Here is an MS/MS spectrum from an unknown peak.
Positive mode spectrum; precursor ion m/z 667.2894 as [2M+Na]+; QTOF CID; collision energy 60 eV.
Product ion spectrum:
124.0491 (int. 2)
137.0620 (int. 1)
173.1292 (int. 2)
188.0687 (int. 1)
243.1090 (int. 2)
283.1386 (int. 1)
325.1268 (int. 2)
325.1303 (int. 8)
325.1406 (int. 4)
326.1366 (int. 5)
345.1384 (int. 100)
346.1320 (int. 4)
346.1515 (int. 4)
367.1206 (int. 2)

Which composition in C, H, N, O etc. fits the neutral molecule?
C17H20F2N2O2
Compound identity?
N-[(2,2-difluorocyclopentyl)methyl]-1-methyl-2-oxo-1,2,3,4-tetrahydroquinoline-6-carboxamide
Proposed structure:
CN1C(=O)CCc2cc(C(=O)NCC3CCCC3(F)F)ccc21
